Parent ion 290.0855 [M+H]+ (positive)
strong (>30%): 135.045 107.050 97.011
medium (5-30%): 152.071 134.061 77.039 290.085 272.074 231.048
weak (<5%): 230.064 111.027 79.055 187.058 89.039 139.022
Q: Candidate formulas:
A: C15H13ClFN3 (+0.1 ppm), C8H15N7OS2 (+0.9 ppm), C15H15NO3S (+3.3 ppm), C9H17F2NO5S (-4.6 ppm), C16H8FN5 (+6.4 ppm); 37 CHNOPSFCl formulas within 10 ppm
Q: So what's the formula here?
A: C15H15NO3S
Q: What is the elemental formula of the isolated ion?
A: C15H16NO3S+
Q: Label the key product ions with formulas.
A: 272.074 C15H14NO2S+, 152.071 C8H10NO2+, 135.045 C8H7O2+, 134.061 C8H8NO+, 111.027 C6H7S+, 107.050 C7H7O+, 97.011 C5H5S+, 77.039 C6H5+
Q: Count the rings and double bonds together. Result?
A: 9
Q: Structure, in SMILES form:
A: N(Cc1ccc(C(=O)O)cc1)C(=O)CCc1cccs1
Q: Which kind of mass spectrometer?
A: Bruker timsTOF Pro 2
Q: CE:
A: stepped 20/40/60 eV
